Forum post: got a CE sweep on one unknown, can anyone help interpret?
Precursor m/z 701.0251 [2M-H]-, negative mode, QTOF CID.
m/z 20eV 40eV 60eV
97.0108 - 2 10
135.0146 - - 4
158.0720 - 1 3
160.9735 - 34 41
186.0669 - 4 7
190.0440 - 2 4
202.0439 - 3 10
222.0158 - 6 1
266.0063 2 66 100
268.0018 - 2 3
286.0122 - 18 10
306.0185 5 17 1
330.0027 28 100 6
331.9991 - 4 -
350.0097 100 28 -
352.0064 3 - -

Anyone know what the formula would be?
C11H11F2N3O4S2
State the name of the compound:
4-{[3-(difluoromethyl)-5-methyl-1H-pyrazol-4-yl]sulfamoyl}-5-methylthiophene-2-carboxylic acid
What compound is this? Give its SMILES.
Cc1[nH]nc(C(F)F)c1NS(=O)(=O)c1cc(C(=O)O)sc1C
